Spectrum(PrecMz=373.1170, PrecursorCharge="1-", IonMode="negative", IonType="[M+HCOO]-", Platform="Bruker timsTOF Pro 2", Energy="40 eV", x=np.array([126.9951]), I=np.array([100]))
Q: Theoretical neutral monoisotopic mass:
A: 328.1190
Q: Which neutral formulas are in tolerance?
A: C15H21ClN2O4 (-0.6 ppm), C13H17FN4O5 (+1.5 ppm), C13H26ClFN2S2 (-6.7 ppm); 59 CHNOPSFCl formulas within 10 ppm
Q: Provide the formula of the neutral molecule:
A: C15H21ClN2O4
Q: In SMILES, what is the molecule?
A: CC(CNC(=O)N1CCOC(CO)C1)Oc1cccc(Cl)c1
